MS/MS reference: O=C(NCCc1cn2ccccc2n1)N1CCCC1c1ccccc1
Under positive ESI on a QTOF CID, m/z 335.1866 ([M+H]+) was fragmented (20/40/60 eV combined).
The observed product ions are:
   Product m/z             RA          label
       91.0550              7          C7H7+
      131.0860              9        C10H11+
      132.0687             11        C8H8N2+
      145.0765             29        C9H9N2+
      148.1126              4       C10H14N+
      188.0826            100     C10H10N3O+
      335.1876              4     C20H23N4O+
Ion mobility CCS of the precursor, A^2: 182.1
